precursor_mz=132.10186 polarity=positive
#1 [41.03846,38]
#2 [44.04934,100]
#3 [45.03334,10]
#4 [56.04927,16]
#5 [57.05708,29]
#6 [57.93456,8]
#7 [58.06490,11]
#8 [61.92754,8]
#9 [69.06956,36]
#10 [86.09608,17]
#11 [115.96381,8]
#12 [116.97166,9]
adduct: [M+H]+
formula: C6H13NO2
precursor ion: C6H14NO2+
class: Carboxylic acids and derivatives / Amino acids, peptides, and analogues
np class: Amino acids and Peptides / Small peptides
smiles: CCC(C)C(N)C(=O)O
reported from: Caenorhabditis elegans, Homo sapiens and 17 more
instrument: Orbitrap ID-X
collision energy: 60% (normalized)
